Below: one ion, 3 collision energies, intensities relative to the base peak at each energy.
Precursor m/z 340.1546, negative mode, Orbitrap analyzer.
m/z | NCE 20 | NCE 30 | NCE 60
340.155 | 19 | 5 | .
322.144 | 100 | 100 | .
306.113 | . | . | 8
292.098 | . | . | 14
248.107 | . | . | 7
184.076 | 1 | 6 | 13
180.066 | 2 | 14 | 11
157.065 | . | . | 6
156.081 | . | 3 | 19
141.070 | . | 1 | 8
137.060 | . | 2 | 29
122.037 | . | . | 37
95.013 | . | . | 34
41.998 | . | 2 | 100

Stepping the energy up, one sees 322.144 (C20H20NO3-) lose its lead to 41.998 (CNO-).
Fragmented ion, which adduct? [M-H]-
What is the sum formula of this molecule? C20H23NO4
Resolved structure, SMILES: COc1cc(OC)cc(C(=O)NCC2(O)CCc3ccccc3C2)c1
